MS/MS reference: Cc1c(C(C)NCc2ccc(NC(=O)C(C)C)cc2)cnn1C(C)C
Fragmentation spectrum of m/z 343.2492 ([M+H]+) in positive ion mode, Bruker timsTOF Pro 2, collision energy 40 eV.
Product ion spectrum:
peak 83.060 I=14; peak 95.013 I=6; peak 106.065 I=44; peak 109.076 I=100; peak 111.092 I=7; peak 121.077 I=3; peak 125.108 I=5; peak 151.124 I=16; peak 176.107 I=9; peak 212.118 I=5; peak 231.162 I=6; peak 283.193 I=7
Collision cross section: 178.5
